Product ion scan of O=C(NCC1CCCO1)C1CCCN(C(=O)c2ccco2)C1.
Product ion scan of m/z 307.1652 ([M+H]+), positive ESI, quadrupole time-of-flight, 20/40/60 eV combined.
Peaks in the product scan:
mz: 307.1660 289.1555 239.1400 206.0823 205.0981 196.1338 178.0875 155.0823 138.0556 112.0760 102.0921 95.0131 94.0656 85.0651 84.0812
I: 84 7 15 66 10 2 14 4 6 2 2 100 12 4 2
ion: [C16H23N2O4+] [C16H21N2O3+] [C12H19N2O3+] [C11H12NO3+] [C11H13N2O2+] [C11H18NO2+] [C10H12NO2+] [C7H11N2O2+] [C7H8NO2+] [C6H10NO+] [C5H12NO+] [C5H3O2+] [C6H8N+] [C5H9O+] [C5H10N+]
CCS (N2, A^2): 172.3
